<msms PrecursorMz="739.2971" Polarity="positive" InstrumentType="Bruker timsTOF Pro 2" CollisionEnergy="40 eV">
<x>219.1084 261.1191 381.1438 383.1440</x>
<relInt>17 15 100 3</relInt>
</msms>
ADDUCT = [2M+Na]+
NEUTRAL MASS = 358.1538
FORMULA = C14H25F3N2O3S
PRECURSOR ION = C28H50F6N4NaO6S2+
